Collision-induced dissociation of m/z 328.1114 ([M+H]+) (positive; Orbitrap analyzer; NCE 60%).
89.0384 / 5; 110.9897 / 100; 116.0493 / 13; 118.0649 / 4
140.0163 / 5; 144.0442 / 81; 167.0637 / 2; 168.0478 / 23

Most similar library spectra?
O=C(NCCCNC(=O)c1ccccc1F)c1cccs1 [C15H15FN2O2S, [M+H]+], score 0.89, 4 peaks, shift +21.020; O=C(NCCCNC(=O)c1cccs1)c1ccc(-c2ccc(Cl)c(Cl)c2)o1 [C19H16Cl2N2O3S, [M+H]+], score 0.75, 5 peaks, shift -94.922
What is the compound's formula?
C17H17N3O2S
What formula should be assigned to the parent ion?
C17H18N3O2S+
Chemical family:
Organoheterocyclic compounds > Indoles and derivatives > Indolecarboxylic acids and derivatives
Which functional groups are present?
amide; benzene ring; indole; thiophene
SMILES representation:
O=C(NCCCNC(=O)c1cccs1)c1cc2ccccc2[nH]1
Exam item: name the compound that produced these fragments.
N-{3-[(thiophen-2-ylcarbonyl)amino]propyl}-1H-indole-2-carboxamide
